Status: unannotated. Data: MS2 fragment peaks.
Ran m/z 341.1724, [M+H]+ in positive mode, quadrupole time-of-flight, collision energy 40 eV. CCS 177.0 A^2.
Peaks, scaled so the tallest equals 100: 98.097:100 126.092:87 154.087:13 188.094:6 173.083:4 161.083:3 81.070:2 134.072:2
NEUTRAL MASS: 340.1648
PRECURSOR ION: C17H21N6O2+
FRAGMENTS: 188.094 C9H10N5+, 126.092 C7H12NO+, 98.097 C6H12N+
FORMULA: C17H20N6O2
RDBE: 11
GROUPS: lactam, pyrazole, pyrimidine
SMILES: Cc1cc(C)n2ncc(-c3noc(CN4CCCCCC4=O)n3)c2n1
NAME: 1-[(3-{5,7-dimethylpyrazolo[1,5-a]pyrimidin-3-yl}-1,2,4-oxadiazol-5-yl)methyl]azepan-2-one
